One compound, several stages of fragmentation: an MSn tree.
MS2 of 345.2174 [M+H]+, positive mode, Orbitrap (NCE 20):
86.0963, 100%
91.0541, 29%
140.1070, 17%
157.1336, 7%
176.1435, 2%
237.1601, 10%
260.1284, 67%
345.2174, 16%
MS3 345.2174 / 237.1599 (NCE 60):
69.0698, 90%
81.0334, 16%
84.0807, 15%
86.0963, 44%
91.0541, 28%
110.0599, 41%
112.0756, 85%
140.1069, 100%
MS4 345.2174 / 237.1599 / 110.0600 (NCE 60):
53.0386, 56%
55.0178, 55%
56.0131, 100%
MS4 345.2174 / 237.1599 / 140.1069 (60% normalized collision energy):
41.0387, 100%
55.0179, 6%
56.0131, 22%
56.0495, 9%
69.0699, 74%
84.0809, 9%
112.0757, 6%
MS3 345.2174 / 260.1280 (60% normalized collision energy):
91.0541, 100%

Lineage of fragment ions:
C20H29N2O3+, minus C7H8O gives C13H21N2O2+, minus C7H13NO gives C6H8NO+
C20H29N2O3+, minus C7H8O gives C13H21N2O2+, minus C5H7NO gives C8H14NO+
C20H29N2O3+, minus C5H11N gives C15H18NO3+
1. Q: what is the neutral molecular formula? C20H28N2O3
2. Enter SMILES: O=C(NCCC(=O)N1CCCCC1)C1CC(OCc2ccccc2)C1
